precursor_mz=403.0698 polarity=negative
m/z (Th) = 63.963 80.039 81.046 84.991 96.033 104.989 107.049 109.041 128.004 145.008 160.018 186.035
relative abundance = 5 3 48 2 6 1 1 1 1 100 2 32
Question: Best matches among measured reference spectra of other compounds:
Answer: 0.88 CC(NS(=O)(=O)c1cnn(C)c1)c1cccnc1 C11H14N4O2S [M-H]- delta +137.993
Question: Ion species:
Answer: [M-H]-
Question: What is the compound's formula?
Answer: C15H15F3N4O4S
Question: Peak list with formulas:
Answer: 186.035 C6H8N3O2S-; 145.008 C4H5N2O2S-; 96.033 C4H4N2O-; 81.046 C4H5N2-; 63.963 O2S-
Question: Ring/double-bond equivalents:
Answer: 9
Question: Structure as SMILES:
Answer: c1ccc(OC(F)(F)F)cc1N1CCC(NS(=O)(=O)c2cn(C)cn2)C1=O
Question: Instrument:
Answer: Bruker timsTOF Pro 2
Question: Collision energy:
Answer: 60 eV
Question: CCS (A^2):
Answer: 193.2
